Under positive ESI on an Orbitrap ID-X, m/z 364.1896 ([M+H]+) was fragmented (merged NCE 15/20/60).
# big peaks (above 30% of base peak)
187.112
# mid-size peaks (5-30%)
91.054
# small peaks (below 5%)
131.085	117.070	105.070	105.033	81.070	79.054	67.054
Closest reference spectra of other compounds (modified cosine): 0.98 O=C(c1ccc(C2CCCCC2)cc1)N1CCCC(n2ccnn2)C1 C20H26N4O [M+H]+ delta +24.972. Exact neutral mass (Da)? 363.1834. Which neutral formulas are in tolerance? C18H25F4NO2 (+0.5 ppm), C18H34ClNS2 (+0.6 ppm), C23H25NO3 (-3.1 ppm), C21H24F3NO (+3.6 ppm); 24 CHNOPSFCl formulas within 5 ppm. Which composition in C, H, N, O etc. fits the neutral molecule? C23H25NO3. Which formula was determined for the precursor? C23H26NO3+. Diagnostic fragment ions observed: 105.033 = benzoyl; 91.054 = benzyl/tropylium. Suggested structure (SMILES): Cc1ccc2c(c1)C(O)(CC(=O)c1ccc(C3CCCCC3)cc1)C(=O)N2.
